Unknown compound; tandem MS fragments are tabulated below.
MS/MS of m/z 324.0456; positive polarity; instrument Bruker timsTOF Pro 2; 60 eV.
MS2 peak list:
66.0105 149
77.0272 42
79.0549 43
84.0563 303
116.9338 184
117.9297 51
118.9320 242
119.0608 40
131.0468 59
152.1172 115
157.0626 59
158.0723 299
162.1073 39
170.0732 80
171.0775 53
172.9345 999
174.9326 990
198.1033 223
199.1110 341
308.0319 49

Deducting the [M+H]+ adduct from the precursor gives 324.0456 - 1.0073 = 323.0383 Da.
The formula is C12H14BrN5O (+0.5 ppm, RDBE 8).
My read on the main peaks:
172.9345 C4H2BrN2O+, loss of C8H13N3
158.0723 C9H8N3+, loss of C3H7BrN2O
119.0608 C7H7N2+, loss of C5H8BrN3O
84.0563 C3H6N3+, loss of C9H9BrN2O
77.0272 C5H3N+, loss of C7H12BrN4O
Formula C12H14BrN5O - structure O=C(Nc1cc(C2CCCC2)[nH]n1)c1[nH]ncc1Br.
